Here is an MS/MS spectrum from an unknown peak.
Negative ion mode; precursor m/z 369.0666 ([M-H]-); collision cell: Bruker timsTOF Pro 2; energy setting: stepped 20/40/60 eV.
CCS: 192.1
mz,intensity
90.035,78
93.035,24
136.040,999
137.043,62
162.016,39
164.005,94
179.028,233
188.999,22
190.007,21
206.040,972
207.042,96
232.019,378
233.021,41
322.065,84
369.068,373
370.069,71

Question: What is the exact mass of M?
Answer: 370.0736
Question: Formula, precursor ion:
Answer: C17H13N4O4S-
Question: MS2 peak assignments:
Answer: 232.019 C10H6N3O2S-; 206.040 C9H8N3OS-; 136.040 C7H6NO2-
Question: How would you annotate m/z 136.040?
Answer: C7H6NO2-
Question: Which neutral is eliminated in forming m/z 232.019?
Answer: C7H7NO2
Question: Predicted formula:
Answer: C17H14N4O4S
Question: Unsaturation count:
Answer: 13
Question: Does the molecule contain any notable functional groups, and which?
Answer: amide, nitro, benzene ring, thiazole
Question: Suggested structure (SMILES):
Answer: CC(=O)Nc1ccc2nc(NC(=O)Cc3ccccc3[N+](=O)[O-])sc2c1
